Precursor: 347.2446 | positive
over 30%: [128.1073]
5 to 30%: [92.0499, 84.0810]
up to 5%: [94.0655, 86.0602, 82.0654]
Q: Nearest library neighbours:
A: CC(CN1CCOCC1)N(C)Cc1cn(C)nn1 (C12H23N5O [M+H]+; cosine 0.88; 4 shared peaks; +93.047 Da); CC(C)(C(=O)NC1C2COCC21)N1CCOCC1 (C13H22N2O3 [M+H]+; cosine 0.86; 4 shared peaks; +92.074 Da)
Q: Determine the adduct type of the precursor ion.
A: [M+H]+
Q: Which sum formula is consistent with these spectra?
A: C19H30N4O2
Q: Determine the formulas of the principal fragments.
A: 128.1073 C7H14NO+, 92.0499 C6H6N+, 84.0810 C5H10N+
Q: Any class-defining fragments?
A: 84.0810 = tetrahydropyridinium (piperidine type)
Q: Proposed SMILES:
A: CC(C)(C(=O)NC1CCN(Cc2cccnc2)CC1)N1CCOCC1
Q: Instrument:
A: Bruker timsTOF Pro 2
Q: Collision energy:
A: 60 eV
Q: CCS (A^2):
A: 185.7
